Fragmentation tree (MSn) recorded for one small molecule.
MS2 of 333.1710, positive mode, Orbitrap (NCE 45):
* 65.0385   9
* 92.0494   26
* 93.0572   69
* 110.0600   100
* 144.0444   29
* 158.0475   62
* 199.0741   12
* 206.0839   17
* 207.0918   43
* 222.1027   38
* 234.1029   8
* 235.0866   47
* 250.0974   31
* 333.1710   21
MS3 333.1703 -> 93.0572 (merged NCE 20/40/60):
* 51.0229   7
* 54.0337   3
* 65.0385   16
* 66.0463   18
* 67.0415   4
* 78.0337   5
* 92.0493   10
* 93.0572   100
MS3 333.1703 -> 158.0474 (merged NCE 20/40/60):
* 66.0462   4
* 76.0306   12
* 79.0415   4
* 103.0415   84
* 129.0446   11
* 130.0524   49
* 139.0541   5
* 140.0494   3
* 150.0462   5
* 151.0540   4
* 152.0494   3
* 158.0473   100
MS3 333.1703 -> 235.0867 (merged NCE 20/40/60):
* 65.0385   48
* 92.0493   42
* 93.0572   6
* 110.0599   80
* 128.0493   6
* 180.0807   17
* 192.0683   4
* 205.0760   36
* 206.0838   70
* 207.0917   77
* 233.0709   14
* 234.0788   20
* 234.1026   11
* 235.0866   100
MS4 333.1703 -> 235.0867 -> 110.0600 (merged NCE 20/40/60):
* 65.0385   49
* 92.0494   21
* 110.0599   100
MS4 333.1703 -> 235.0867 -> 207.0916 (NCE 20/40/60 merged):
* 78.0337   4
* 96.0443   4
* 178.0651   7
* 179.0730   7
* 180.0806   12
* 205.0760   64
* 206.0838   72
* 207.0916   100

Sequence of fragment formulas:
C20H21N4O+ -(C14H14N3O)-> C6H7N+
C20H21N4O+ -(C5H10N2)-> C15H11N2O+ -(C9H3N)-> C6H8NO+
C20H21N4O+ -(C5H10N2)-> C15H11N2O+ -(CO)-> C14H11N2+
Adduct: [M+H]+
Formula: C20H20N4O
Smiles: CCCCc1nnc(-c2cc3ccccc3n2Cc2ccccn2)o1
